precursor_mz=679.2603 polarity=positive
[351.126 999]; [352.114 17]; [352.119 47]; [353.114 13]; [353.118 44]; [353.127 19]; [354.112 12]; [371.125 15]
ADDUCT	[2M+Na]+
FORMULA	C17H20N4OS
INSTRUMENT	Bruker timsTOF Pro 2
COLLISION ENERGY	20 eV
CCS	252.2
